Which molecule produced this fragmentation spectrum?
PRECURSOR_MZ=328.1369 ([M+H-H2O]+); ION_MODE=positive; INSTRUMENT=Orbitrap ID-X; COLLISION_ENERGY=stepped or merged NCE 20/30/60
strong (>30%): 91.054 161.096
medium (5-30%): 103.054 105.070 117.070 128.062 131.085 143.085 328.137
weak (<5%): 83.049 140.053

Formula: C19H23NO3S
Smiles: CC(O)(CNC(=O)C1(c2ccccc2)CCOCC1)c1cccs1
